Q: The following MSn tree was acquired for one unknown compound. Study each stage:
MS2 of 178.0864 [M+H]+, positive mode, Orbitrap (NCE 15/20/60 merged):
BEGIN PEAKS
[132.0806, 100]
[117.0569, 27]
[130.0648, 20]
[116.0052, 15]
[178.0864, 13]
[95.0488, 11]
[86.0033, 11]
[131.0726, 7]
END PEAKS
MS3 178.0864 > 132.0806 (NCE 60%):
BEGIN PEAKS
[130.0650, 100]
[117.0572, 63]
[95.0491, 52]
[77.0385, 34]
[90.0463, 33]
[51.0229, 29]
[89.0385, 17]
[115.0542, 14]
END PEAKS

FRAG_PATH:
C10H12NO2+ -(CH2O2)-> C9H10N+
What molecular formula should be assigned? C10H11NO2. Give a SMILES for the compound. c1cccc(NC2(C(=O)O)CC2)c1. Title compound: 1-(Phenylamino)cyclopropane-1-carboxylic acid.
